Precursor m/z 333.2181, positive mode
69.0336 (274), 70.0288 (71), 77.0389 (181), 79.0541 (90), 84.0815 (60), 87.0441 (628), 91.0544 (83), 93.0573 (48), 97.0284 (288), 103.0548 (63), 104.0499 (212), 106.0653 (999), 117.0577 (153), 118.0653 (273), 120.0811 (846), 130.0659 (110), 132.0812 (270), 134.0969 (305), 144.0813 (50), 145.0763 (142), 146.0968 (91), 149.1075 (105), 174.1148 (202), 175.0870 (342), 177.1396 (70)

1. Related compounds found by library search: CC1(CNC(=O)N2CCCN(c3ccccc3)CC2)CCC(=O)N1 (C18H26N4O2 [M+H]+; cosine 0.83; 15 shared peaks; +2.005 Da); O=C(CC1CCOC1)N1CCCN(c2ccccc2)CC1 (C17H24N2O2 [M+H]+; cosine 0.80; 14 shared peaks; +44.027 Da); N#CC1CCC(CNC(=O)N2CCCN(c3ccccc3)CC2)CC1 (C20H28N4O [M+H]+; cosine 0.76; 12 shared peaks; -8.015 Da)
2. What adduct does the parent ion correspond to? [M+H]+
3. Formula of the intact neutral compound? C19H28N2O3
4. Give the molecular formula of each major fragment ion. 120.0811 C8H10N+, 106.0653 C7H8N+, 87.0441 C4H7O2+
5. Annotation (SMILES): CC(C)OC1(C(=O)N2CCCN(c3ccccc3)CC2)CCOC1
6. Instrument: Bruker timsTOF Pro 2
7. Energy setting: 60 eV
8. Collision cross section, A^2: 175.8
